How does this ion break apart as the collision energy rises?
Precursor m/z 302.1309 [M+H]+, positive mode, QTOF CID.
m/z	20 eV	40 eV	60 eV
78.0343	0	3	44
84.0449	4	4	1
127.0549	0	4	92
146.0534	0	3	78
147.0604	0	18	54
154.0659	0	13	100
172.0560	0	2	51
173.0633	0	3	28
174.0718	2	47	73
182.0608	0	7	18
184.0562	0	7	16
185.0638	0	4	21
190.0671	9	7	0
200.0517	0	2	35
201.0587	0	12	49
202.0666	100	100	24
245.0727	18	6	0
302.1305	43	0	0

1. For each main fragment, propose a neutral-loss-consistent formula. 245.0727 C13H10FN2O2+; 202.0666 C12H9FNO+; 201.0587 C12H8FNO+; 200.0517 C12H7FNO+; 185.0638 C12H8FN+; 184.0562 C12H7FN+; 174.0718 C11H9FN+; 173.0633 C11H8FN+
2. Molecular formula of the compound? C16H16FN3O2
3. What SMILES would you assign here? O=C(NCc1cccnc1Oc1cccc(F)c1)N1CCC1
